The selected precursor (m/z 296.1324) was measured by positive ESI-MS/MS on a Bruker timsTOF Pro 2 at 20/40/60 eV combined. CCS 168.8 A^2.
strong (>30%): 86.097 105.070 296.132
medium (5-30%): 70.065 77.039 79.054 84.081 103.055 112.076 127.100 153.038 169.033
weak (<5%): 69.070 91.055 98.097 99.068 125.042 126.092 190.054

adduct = [M+H]+
neutral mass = 295.1242
fragments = 153.038 C8H9OS+, 105.070 C8H9+, 86.097 C5H12N+
formula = C15H21NO3S
smiles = Cc1ccc(S(=O)(=O)CC(=O)N2CCCCC2)cc1C
